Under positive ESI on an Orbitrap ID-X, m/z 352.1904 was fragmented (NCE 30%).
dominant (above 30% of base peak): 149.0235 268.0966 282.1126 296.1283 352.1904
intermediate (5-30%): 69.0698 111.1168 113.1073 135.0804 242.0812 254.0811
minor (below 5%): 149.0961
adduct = [M+H]+
formula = C22H25NO3
fragments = 296.1283 C18H18NO3+, 282.1126 C17H16NO3+, 268.0966 C16H14NO3+, 242.0812 C14H12NO3+, 149.0235 C8H5O3+, 111.1168 C8H15+, 69.0698 C5H9+
class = Tetralins
name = Tamibarotene
smiles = CC1(C)CCC(C)(C)c2cc(NC(=O)c3ccc(C(=O)O)cc3)ccc21
